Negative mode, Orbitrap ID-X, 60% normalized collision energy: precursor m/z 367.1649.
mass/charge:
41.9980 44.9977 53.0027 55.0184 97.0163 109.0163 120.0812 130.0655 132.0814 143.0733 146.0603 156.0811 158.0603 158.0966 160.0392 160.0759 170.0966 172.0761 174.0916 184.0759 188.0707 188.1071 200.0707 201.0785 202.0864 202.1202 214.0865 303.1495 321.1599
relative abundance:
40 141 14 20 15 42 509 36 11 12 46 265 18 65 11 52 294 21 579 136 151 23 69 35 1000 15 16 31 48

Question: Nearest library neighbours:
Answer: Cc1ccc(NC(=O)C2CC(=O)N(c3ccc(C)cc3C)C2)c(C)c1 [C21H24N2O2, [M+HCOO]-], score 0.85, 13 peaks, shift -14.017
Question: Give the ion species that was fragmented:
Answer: [M+HCOO]-
Question: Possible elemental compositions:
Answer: C15H22F4N2O (-0.4 ppm), C13H27FN4S2 (+1.8 ppm), C17H26ClF3 (-2.5 ppm), C20H22N2O2 (-4.4 ppm); 16 CHNOPSFCl formulas within 5 ppm
Question: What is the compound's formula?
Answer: C20H22N2O2
Question: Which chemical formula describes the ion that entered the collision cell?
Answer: C21H23N2O4-
Question: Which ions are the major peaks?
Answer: 202.0864 C12H12NO2-, 200.0707 C12H10NO2-, 188.0707 C11H10NO2-, 184.0759 C12H10NO-, 174.0916 C11H12NO-, 170.0966 C12H12N-, 156.0811 C11H10N-, 120.0812 C8H10N-
Question: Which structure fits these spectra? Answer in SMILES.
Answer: c1ccccc1CN1CC(C(=O)Nc2c(C)cccc2C)CC1=O
